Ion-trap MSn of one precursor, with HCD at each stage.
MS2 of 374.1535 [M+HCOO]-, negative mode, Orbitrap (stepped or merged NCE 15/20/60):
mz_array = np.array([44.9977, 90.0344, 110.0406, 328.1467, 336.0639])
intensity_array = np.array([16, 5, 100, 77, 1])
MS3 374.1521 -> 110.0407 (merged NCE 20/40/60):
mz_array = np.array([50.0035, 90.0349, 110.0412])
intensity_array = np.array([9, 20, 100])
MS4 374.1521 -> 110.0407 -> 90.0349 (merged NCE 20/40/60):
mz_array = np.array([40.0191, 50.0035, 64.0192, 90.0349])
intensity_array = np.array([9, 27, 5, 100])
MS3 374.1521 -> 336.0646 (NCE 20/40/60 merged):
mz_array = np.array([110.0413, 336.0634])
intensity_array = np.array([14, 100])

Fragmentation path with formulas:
C19H21FN3O4- -(C13H16N2O4)-> C6H5FN- -(FH)-> C6H4N-
What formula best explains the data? C18H20FN3O2
Structure, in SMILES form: COc1ccccc1N1CCC(NC(=O)Nc2cccc(F)c2)C1
